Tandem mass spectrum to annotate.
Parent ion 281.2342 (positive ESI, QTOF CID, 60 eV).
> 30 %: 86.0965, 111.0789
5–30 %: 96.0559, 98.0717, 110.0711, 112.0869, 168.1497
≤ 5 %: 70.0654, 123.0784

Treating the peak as [M+H]+ leaves a neutral of 281.2342 - 1.0073 = 280.2269 Da.
Mass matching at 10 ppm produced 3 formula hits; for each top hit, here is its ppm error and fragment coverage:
C12H29FN4O2 -1.9 ppm, 50%
C15H28N4O +2.2 ppm, 100%
C8H25FN10 +7.7 ppm, 71%
Under C15H28N4O, m/z 168.1497 reads as C9H18N3+; under C8H25FN10 it has no valid formula.
Consensus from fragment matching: C15H28N4O (+2.2 ppm error, RDBE 4).
Reading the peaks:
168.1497 C9H18N3+, loss of C6H11NO
110.0711 C5H8N3+, loss of C10H21NO
98.0717 C4H8N3+, loss of C11H21NO
96.0559 C4H6N3+, loss of C11H23NO
86.0965 C5H12N+, loss of C10H17N3O
Pretty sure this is N(C)(CC(=O)Nc1cc(CC(C)(C)C)nn1C)C(C)C - formula checks out as C15H28N4O.
